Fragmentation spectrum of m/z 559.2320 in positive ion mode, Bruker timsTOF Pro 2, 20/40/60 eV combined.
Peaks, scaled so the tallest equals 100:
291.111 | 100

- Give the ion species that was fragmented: [2M+Na]+
- Chemical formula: C16H16N2O2
